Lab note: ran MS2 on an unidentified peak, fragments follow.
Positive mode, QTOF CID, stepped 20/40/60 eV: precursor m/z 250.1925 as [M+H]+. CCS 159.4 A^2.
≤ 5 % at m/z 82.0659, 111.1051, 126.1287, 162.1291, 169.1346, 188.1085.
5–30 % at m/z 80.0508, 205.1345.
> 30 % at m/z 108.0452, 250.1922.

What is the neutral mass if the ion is [M+H]+? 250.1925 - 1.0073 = 249.1852 Da.
Mass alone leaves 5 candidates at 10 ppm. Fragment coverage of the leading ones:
C11H24FN3O2 -0.1 ppm, 11%
C12H28NO2P -2.2 ppm, 5%
C14H23N3O +4.5 ppm, 93%
Best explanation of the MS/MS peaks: C14H23N3O (+4.5 ppm, RDBE 5).
Given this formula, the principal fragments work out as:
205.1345 C12H17N2O+, loss of dimethylamine or ethylamine (C2H7N)
126.1287 C8H16N+, loss of C6H8N2O
108.0452 C6H6NO+, loss of C8H18N2
80.0508 C5H6N+, loss of C9H18N2O
Identified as CN(C)C1CC(NC(=O)c2cccn2C)C1(C)C (molecular formula C14H23N3O).
